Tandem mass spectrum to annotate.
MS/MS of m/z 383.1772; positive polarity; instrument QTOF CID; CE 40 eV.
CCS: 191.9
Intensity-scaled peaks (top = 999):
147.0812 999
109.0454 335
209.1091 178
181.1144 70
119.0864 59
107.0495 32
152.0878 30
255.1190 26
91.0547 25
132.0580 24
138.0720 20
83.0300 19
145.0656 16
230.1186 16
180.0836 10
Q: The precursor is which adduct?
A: [M+H]+
Q: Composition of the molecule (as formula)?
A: C22H23FN2O3
Q: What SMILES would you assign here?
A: O=C1CN(C(=O)C2CCCc3c(O)cccc32)CCN1Cc1cccc(F)c1
